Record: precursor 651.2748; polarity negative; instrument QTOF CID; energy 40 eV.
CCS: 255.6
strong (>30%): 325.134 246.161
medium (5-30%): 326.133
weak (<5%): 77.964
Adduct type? [2M-H]-. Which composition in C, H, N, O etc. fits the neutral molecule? C14H22N4O3S. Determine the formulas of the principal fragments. 325.134 C14H21N4O3S-, 246.161 C14H20N3O-, 77.964 NO2S-. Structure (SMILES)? Cc1cc(C)cc(NC(=O)CN2CCN(S(N)(=O)=O)CC2)c1.
